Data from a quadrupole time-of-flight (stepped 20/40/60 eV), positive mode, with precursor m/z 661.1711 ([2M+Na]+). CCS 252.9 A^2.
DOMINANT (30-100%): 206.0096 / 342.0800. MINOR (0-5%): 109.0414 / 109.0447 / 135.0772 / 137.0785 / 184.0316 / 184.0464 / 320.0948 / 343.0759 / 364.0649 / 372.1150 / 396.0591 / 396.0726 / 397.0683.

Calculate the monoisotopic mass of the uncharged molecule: 319.0903
Which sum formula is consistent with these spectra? C14H14FN5OS
Annotation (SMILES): CCC(Sc1nnc2nc(O)c(C)nn12)c1ccc(F)cc1
